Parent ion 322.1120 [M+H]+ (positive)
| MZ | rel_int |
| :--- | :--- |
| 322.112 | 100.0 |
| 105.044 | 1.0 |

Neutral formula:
C17H15N5S
Structure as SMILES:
c1ccc(CCCc2nn3c(-c4cccnc4)nnc3s2)cc1
Which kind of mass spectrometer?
Orbitrap ID-X
CE:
20% (normalized)
